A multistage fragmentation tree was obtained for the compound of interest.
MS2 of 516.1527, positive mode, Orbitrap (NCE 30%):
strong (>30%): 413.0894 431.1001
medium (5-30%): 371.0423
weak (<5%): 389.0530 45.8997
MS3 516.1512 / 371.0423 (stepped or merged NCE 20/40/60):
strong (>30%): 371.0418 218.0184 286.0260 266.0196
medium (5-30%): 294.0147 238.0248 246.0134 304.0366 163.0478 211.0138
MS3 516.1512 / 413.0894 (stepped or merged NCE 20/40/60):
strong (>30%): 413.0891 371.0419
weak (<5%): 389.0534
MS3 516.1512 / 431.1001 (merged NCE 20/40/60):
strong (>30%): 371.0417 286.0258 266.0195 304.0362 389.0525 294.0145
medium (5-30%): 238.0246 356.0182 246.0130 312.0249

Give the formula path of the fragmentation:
C21H25F3N5O5S+, minus C7H15NO2 gives C14H10F3N4O3S+
C21H25F3N5O5S+, minus C4H9NO2 gives C17H16F3N4O3S+
Adduct: [M+H]+
Formula: C21H24F3N5O5S
Smiles: Cc1[nH]nc(C(F)(F)F)c1Cc1sc2c(c1C(=O)N1CC(C)(O)CO1)c(=O)n(C)c(=O)n2C(C)C
